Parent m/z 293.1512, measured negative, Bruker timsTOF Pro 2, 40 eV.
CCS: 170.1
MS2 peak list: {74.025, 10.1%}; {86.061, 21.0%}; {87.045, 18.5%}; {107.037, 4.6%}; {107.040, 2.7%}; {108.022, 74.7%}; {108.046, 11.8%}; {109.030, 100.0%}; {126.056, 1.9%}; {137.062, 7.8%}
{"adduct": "[M-H]-", "formula": "C15H22N2O4", "smiles": "CCOc1ccccc1OCC(=O)NCC(C)(C)C(N)=O"}
